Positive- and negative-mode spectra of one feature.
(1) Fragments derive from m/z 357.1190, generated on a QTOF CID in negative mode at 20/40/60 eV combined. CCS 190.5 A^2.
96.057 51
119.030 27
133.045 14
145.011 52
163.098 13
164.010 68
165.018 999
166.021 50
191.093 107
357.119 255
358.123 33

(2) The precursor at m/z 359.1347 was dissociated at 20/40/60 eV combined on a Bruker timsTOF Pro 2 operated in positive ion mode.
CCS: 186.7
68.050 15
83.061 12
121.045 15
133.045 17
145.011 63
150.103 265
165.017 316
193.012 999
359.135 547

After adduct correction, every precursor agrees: 358.1263 from 357.1190 as [M-H]-, 358.1274 from 359.1347 as [M+H]+.
Write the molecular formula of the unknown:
C18H19FN4OS
Major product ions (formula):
from the [M-H]- precursor, 191.093 C9H11N4O-; 165.018 C9H6FS-; 164.010 C9H5FS-; 145.011 C9H5S-; 96.057 C4H6N3-
Top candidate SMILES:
CCc1nc2n(n1)CCCC2NC(=O)c1sc2cccc(F)c2c1C
